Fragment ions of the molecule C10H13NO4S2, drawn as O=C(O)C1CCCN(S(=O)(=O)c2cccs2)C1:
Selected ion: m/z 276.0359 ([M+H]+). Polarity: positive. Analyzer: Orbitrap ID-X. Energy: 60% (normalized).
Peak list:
146.956		100 <C4H3O2S2+>;
98.989		61;
55.018		11 <C3H3O+>;
82.995		7 <C4H3S+>;
44.979		7;
56.049		4 <C3H6N+>;
70.995		4;
55.054		4 <C4H7+>;
84.080		3 <C5H10N+>;
83.073		3 <C5H9N+>;
97.010		3;
82.065		3 <C5H8N+>;
68.049		3 <C4H6N+>;
79.021		2;
44.049		2 <C2H6N+>
